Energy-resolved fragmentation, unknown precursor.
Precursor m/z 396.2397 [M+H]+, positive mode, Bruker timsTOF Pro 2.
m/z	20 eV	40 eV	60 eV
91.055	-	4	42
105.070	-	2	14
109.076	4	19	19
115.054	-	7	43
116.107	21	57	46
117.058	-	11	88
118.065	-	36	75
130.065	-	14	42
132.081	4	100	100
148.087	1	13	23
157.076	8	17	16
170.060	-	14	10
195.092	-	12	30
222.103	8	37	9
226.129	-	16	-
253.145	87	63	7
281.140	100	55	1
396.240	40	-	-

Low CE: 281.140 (C16H17N4O+) most intense. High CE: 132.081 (C9H10N+) most intense.
Fragments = 281.140 C16H17N4O+, 253.145 C15H17N4+, 222.103 C14H12N3+, 170.060 C11H8NO+, 157.076 C10H9N2+, 148.087 C8H10N3+, 132.081 C9H10N+, 130.065 C9H8N+
Formula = C22H29N5O2
Smiles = Cc1c(-c2cc(CNc3ccccc3CN3CCC(CO)CC3)on2)cnn1C
